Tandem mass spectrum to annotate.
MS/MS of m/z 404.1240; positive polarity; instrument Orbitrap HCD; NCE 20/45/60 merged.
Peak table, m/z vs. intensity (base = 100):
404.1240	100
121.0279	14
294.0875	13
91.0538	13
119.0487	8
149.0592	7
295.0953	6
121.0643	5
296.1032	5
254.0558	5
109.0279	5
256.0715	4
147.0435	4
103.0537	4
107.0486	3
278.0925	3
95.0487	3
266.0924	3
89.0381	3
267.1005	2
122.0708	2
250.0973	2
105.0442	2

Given [M+H]+, one obtains M = 404.1240 - 1.0073 = 403.1167 Da.
With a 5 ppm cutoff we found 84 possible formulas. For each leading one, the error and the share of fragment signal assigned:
C22H17N3O5 -0.2 ppm, 100%
C12H15F2N9O5 +0.8 ppm, 100%
C14H21N5O7S +1.4 ppm, 100%
Tie-break: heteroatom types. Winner C22H17N3O5 (-0.2 ppm, RDBE 16); runner-up C12H15F2N9O5 needs more element kinds.
Main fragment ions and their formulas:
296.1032 C16H14N3O3+, loss of C6H4O2
256.0715 C13H10N3O3+, loss of C9H8O2
254.0558 C13H8N3O3+, loss of C9H10O2
149.0592 C9H9O2+, loss of C13H9N3O3
121.0643 C8H9O+, loss of C14H9N3O4
121.0279 C7H5O2+, loss of C15H13N3O3
119.0487 C8H7O+, loss of C14H11N3O4
109.0279 C6H5O2+, loss of C16H13N3O3
91.0538 C7H7+, loss of C15H11N3O5
Each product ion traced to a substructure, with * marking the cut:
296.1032 *CC(*)Cn1cc(NC(=O)c2cc(=O)c3ccccc3o2)cn1
254.0558 *n1cc(NC(=O)c2cc(=O)c3ccccc3o2)cn1
149.0592 *CC1COc2ccccc2O1
121.0279 *COc1ccccc1O*
All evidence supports C22H17N3O5 with the connectivity O=C(Nc1cnn(CC2COc3ccccc3O2)c1)c1cc(=O)c2ccccc2o1.
